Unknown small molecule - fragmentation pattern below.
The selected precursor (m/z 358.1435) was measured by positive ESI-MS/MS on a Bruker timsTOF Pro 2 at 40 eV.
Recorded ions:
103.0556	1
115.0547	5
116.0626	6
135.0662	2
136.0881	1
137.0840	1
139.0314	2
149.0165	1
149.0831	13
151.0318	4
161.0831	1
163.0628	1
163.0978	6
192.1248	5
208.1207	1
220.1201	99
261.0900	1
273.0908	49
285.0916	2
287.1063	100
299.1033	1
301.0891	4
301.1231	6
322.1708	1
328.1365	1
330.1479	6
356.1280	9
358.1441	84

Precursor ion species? [M+H]+. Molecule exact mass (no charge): 357.1356. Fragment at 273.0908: C14H14ClN4+. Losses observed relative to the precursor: CO (carbon monoxide) to 330.1479. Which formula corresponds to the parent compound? C18H20ClN5O. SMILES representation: CN1CCN(c2cc(N3CCc4cccc(Cl)c4C3)ncn2)CC1=O.
